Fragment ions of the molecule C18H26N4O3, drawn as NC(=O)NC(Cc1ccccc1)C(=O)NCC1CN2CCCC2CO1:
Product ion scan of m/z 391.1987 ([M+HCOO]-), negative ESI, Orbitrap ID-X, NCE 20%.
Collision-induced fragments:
[41.9981] 11 "CNO-"
[44.9977] 100
[285.1603] 5 "C17H21N2O2-"
[302.1867] 29 "C17H24N3O2-"
[345.1927] 19 "C18H25N4O3-"
